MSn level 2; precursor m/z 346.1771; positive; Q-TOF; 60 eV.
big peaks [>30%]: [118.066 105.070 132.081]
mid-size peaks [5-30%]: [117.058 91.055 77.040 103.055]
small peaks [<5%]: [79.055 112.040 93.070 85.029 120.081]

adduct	[M+H]+
neutral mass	345.1689
candidate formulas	C10H25ClFN7O3 (+2.0 ppm), C18H23N3O4 (+2.8 ppm), C14H27F3NO3P (+5.1 ppm), C13H21F2N7O2 (-7.7 ppm); 48 CHNOPSFCl formulas within 10 ppm
formula	C18H23N3O4
precursor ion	C18H24N3O4+
smiles	Cc1cc(OCC(=O)NCc2ccccc2CN2CCOCC2)no1
